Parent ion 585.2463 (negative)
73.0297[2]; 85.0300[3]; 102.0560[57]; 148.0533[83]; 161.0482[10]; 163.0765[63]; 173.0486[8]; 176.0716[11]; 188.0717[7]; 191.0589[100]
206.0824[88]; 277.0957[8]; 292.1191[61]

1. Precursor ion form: [2M-H]-
2. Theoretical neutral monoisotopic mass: 293.1263
3. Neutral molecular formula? C15H19NO5
4. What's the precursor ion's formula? C30H37N2O10-
5. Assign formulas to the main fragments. 206.0824 C11H12NO3-, 191.0589 C10H9NO3-, 148.0533 C9H8O2-
6. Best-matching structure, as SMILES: COc1ccc2c(c1)CC(C(=O)NCC(C)C(=O)O)CO2
7. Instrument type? Bruker timsTOF Pro 2
8. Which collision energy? 60 eV
9. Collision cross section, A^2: 230.2
